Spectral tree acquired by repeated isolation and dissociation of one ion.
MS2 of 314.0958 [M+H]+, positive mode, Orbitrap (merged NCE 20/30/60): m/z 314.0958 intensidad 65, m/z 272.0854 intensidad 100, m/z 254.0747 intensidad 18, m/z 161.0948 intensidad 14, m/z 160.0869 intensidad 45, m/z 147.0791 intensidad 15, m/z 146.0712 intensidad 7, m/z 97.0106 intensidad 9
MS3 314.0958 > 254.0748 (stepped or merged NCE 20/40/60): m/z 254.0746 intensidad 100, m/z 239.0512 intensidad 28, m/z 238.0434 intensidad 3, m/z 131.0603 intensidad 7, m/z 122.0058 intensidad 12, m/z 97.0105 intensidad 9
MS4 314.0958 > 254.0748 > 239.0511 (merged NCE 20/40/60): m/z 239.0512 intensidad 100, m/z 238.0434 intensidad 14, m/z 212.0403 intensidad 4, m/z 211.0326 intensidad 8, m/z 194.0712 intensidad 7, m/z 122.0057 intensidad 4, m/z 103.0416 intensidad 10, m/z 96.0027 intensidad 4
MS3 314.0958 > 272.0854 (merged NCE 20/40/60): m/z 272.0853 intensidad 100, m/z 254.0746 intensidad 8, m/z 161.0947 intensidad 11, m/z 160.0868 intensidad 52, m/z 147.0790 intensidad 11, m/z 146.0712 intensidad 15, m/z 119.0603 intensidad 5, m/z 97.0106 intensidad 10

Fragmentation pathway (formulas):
C16H16N3O2S+ -(C2H4O2)-> C14H12N3S+ -(CH3)-> C13H9N3S+
C16H16N3O2S+ -(C2H2O)-> C14H14N3OS+
formula	C16H15N3O2S
smiles	CC(=O)N=c1n(C)c2ccccc2n1CC(=O)c1cccs1
